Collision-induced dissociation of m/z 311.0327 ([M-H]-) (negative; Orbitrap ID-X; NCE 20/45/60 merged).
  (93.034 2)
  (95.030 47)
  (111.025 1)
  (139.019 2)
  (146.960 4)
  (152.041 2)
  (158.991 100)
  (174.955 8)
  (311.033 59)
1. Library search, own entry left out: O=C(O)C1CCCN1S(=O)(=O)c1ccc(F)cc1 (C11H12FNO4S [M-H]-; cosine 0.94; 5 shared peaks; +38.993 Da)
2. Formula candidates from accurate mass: C13H13FN2O2S2 (-0.9 ppm), C15H17ClOS2 (-3.1 ppm), C10H14F2N2O3S2 (-4.5 ppm), C15H9ClN4O2 (-4.6 ppm); 46 CHNOPSFCl formulas within 5 ppm
3. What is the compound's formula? C13H13FN2O2S2
4. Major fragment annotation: 95.030 C6H4F-
5. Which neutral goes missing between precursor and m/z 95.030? C7H8N2O2S2
6. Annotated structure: O=S(=O)(Nc1nc2c(s1)CCCC2)c1ccc(F)cc1
7. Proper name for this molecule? 4-fluoro-N-(4,5,6,7-tetrahydro-1,3-benzothiazol-2-yl)benzenesulfonamide
